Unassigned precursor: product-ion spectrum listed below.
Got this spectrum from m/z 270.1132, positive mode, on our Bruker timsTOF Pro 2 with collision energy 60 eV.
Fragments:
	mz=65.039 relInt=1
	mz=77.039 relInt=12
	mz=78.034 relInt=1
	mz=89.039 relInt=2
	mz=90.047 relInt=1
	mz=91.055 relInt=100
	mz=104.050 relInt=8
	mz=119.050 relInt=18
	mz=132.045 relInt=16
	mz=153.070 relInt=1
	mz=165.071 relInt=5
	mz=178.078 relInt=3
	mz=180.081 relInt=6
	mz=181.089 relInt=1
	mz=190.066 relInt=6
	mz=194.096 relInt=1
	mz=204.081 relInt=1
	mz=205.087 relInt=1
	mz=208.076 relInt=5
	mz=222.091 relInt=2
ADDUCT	[M+H]+
FORMULA	C16H15NO3
GROUPS	carboxylic acid; amide; benzene ring
SMILES	Cc1cccc(C(=O)Nc2cccc(CC(=O)O)c2)c1
